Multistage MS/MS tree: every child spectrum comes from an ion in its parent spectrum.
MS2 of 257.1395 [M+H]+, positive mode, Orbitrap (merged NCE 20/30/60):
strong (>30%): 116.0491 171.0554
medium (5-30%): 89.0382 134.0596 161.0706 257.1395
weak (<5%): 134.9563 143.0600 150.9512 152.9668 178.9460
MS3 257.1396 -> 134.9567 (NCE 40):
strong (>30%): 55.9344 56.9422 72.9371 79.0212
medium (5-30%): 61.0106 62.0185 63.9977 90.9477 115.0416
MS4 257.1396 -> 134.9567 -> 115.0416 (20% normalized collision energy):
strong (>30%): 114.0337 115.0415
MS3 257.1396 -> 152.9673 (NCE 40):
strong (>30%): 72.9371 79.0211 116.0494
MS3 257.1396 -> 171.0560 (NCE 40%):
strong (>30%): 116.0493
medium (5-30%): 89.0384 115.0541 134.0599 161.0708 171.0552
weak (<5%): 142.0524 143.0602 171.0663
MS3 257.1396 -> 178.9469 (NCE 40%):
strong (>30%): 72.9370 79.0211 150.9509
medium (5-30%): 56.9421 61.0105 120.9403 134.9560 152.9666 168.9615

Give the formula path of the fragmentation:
C14H17N4O+ -(C4H10N2)-> C10H7N2O+
Formula: C14H16N4O
Smiles: NC1CCN(C(=O)c2ccc(-c3cn[nH]c3)cc2)C1
